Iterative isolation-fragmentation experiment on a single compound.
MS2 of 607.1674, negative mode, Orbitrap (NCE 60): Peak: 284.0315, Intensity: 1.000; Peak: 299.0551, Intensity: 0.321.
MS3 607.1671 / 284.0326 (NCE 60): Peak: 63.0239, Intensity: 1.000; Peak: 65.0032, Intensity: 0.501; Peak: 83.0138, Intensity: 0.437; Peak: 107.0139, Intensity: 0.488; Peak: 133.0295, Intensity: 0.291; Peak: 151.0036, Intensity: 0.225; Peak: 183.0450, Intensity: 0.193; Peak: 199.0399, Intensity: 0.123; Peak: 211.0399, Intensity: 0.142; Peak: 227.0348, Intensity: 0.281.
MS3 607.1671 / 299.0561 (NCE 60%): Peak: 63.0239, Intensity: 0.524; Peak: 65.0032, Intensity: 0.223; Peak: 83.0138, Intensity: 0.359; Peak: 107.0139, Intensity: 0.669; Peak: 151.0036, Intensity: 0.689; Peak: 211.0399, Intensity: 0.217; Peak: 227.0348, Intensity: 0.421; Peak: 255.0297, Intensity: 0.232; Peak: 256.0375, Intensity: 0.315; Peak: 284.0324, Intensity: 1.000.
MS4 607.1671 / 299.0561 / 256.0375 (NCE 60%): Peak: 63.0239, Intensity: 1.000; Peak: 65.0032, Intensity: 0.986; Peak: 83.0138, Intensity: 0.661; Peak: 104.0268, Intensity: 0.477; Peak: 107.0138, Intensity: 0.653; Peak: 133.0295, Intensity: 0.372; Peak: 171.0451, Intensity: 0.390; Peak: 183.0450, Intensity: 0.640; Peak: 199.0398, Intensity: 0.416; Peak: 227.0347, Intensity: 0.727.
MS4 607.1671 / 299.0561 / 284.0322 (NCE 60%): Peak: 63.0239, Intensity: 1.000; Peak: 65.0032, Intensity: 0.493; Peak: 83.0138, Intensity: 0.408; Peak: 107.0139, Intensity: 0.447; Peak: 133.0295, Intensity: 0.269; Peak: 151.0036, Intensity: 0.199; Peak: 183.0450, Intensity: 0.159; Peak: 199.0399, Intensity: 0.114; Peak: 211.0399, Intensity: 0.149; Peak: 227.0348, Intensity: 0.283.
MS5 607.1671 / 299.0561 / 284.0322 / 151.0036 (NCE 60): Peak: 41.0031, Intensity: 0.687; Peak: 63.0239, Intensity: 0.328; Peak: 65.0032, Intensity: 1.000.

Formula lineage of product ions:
C28H31O15-, minus C13H23O9 gives C15H8O6-
C28H31O15-, minus C12H20O9 gives C16H11O6-, minus C2H3O gives C14H8O5-
C28H31O15-, minus C12H20O9 gives C16H11O6-, minus CH3 gives C15H8O6-
1. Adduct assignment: [M-H]-
2. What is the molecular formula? C28H32O15
3. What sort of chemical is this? Phenylpropanoids and polyketides / Flavonoids
4. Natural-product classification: Shikimates and Phenylpropanoids > Flavonoids > Flavones
5. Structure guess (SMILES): c1(-c2ccc(OC)c(O)c2)cc(=O)c2c(O)cc(OC3OC(CO)C(O)C(O)C3OC3OC(C)C(O)C(O)C3O)cc2o1
6. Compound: Neodiosmin
